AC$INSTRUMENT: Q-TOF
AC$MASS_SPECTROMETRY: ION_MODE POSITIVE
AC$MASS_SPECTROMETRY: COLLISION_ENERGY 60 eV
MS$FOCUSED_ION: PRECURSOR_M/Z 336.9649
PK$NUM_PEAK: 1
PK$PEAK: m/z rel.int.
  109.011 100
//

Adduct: [M+H]+
Neutral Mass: 335.9568
Formula: C13H9BrN2O2S
Name: 5-bromo-1-{[2-(thiophen-2-yl)-1,3-oxazol-4-yl]methyl}-1,2-dihydropyridin-2-one
Smiles: O=c1ccc(Br)cn1Cc1coc(-c2cccs2)n1
